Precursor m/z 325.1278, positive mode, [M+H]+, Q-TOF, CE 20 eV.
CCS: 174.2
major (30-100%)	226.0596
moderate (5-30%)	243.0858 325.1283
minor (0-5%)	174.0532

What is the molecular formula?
C15H15F3N4O
Loss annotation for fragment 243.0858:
C5H6O
What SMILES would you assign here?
O=C(CC1CC1)NC(c1cccc(C(F)(F)F)c1)c1nnc[nH]1
Which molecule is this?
2-cyclopropyl-N-[(4H-1,2,4-triazol-3-yl)[3-(trifluoromethyl)phenyl]methyl]acetamide
